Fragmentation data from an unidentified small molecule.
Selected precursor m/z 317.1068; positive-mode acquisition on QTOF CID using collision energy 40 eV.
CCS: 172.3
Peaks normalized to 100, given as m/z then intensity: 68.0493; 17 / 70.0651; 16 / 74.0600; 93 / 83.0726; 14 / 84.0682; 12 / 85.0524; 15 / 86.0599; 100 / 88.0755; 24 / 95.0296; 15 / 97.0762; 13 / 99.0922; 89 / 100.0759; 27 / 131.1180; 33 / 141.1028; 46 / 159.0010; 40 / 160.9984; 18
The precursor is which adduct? [M+H]+. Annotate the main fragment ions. 159.0010 C7H5ClFO+, 141.1028 C7H13N2O+, 131.1180 C6H15N2O+, 100.0759 C5H10NO+, 99.0922 C5H11N2+, 88.0755 C4H10NO+, 86.0599 C4H8NO+, 74.0600 C3H8NO+. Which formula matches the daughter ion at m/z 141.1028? C7H13N2O+. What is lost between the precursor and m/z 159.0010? C7H14N2O2. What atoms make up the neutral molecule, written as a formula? C14H18ClFN2O3. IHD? 6. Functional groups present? amide, alcohol, tertiary amine, benzene ring, piperazine, aryl fluoride, aryl chloride. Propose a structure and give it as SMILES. O=C(COc1ccc(F)cc1Cl)N1CCN(CCO)CC1.
